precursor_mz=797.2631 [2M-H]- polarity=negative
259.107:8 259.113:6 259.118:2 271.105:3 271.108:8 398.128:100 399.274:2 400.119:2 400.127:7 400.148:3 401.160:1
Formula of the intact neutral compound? C21H22ClN3O3. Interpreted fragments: 398.128 C21H21ClN3O3-. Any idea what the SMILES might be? Cc1cccc(C)c1NC(=O)CNC(=O)C1CC(=O)N(c2ccc(Cl)cc2)C1. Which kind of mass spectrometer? Bruker timsTOF Pro 2. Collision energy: 20 eV. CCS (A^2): 281.0.
